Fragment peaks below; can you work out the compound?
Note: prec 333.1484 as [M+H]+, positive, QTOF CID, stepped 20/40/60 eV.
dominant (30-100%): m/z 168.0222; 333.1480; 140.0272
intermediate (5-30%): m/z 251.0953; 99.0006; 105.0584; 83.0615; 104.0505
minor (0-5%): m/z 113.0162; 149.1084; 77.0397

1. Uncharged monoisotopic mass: 332.1404
2. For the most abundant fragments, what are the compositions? 251.0953 C13H16ClN2O+, 168.0222 C8H7ClNO+, 140.0272 C7H7ClN+, 105.0584 C7H7N+, 83.0615 C4H7N2+
3. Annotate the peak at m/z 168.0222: C8H7ClNO+
4. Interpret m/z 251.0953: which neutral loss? C4H6N2
5. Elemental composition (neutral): C17H21ClN4O
6. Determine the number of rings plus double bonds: 9
7. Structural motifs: amide; aniline nitrogen; benzene ring; piperidine; pyrazole; aryl chloride
8. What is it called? 4-chloro-N-methyl-3-[2-(1-methyl-1H-pyrazol-5-yl)piperidine-1-carbonyl]aniline
9. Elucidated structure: CNc1ccc(Cl)c(C(=O)N2CCCCC2c2ccnn2C)c1
